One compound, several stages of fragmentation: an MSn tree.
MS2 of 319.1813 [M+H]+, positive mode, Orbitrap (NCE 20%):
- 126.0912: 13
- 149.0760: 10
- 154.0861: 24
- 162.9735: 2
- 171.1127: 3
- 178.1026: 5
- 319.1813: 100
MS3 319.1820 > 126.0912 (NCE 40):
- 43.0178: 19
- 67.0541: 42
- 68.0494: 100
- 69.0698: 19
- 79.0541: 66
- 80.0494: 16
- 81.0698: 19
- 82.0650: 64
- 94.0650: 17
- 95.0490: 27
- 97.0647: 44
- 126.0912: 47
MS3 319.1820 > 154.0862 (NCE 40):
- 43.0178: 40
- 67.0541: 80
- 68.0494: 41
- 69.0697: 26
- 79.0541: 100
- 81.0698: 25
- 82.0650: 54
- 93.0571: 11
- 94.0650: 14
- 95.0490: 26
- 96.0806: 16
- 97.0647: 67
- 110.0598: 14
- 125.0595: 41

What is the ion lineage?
C18H24FN2O2+ -(C11H12FNO)-> C7H12NO+
C18H24FN2O2+ -(C10H12FN)-> C8H12NO2+
formula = C18H23FN2O2
smiles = O=C(NCC1(c2ccc(F)cc2)CC1)C12CNCC1CCOC2
